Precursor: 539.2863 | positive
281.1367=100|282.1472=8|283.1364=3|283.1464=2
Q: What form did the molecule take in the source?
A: [2M+Na]+
Q: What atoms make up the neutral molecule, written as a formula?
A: C14H18N4O
Q: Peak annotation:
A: 281.1367 C14H18N4NaO+
Q: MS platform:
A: Bruker timsTOF Pro 2
Q: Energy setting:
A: 20 eV
Q: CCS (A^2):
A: 255.7
